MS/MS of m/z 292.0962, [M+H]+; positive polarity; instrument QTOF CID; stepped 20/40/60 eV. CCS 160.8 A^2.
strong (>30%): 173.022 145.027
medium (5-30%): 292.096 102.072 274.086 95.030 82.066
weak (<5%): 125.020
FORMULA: C13H13F4NO2
SMILES: O=C(c1cccc(C(F)(F)F)c1)N1CC(F)CC1CO
NAME: [(2S,4S)-4-fluoro-1-[3-(trifluoromethyl)benzoyl]pyrrolidin-2-yl]methanol
